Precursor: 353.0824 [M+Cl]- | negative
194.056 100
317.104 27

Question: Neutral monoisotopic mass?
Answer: 318.1128
Question: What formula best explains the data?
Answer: C15H15FN4O3
Question: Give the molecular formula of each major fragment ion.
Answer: 317.104 C15H14FN4O3-
Question: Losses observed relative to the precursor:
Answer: ClH (hydrogen chloride) to 317.104
Question: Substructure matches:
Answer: amide; lactam; benzene ring; aryl fluoride
Question: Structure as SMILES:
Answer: O=C(NCc1nc(C)no1)C1CC(=O)N(c2ccc(F)cc2)C1
Question: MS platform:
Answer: Orbitrap ID-X
Question: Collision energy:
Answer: 20% (normalized)
